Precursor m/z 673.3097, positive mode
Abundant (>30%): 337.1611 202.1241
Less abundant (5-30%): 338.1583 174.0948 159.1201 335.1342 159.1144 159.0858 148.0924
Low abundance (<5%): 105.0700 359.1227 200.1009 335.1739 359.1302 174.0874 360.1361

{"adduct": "[2M+H]+", "formula": "C17H24N2O3S", "precursor_ion": "C34H49N4O6S2+", "fragments": "202.1241 C13H16NO+; 105.0700 C8H9+", "groups": "sulfone, urea, benzene ring, piperidine", "smiles": "Cc1ccccc1C1CCN(C(=O)NC2CCS(=O)(=O)C2)CC1", "name": "N-(1,1-dioxo-1lambda6-thiolan-3-yl)-4-(2-methylphenyl)piperidine-1-carboxamide", "instrument": "Bruker timsTOF Pro 2", "collision_energy": "stepped 20/40/60 eV"}
